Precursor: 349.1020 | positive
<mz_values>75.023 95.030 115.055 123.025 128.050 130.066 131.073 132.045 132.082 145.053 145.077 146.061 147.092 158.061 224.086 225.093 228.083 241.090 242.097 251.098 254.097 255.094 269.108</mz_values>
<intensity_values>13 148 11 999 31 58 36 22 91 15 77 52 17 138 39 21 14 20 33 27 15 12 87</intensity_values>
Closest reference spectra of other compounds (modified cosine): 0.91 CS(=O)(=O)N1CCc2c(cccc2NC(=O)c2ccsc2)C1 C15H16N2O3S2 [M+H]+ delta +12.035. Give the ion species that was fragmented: [M+H]+. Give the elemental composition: C17H17FN2O3S. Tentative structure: CS(=O)(=O)N1CCc2c(cccc2NC(=O)c2ccc(F)cc2)C1. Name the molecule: 4-fluoro-N-(2-methanesulfonyl-1,2,3,4-tetrahydroisoquinolin-5-yl)benzamide. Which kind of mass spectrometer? Bruker timsTOF Pro 2. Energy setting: 40 eV. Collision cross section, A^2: 175.5.
